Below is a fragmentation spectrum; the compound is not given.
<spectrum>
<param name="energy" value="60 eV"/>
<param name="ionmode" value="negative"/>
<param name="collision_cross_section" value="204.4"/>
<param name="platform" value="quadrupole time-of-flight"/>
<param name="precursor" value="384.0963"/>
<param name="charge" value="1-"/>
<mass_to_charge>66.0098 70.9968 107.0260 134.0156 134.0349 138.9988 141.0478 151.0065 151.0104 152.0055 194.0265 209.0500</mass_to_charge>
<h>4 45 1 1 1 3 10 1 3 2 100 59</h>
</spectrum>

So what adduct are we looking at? [M-H]-
Empirical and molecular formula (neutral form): C18H19N5OS2
Structure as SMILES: Cc1nc(N(C)C)sc1C(=O)Nc1nnc(C2(c3ccccc3)CC2)s1
Structure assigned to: 2-(dimethylamino)-4-methyl-N-[5-(1-phenylcyclopropyl)-1,3,4-thiadiazol-2-yl]-1,3-thiazole-5-carboxamide
